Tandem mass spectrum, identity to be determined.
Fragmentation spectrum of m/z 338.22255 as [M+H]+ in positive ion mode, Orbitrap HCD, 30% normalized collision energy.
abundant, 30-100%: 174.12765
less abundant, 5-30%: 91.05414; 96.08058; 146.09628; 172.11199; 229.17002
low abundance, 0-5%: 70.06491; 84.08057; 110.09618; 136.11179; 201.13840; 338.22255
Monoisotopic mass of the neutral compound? 337.2154. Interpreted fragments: 229.17002 C15H21N2+, 201.13840 C13H17N2+, 174.12765 C12H16N+, 172.11199 C12H14N+, 146.09628 C10H12N+, 96.08058 C6H10N+, 91.05414 C7H7+. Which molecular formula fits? C21H27N3O. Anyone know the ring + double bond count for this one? 10. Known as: 4-{[1-(1-benzylpiperidin-4-yl)azetidin-3-yl]oxy}-2-methylpyridine. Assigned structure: Cc1cc(OC2CN(C3CCN(Cc4ccccc4)CC3)C2)ccn1.
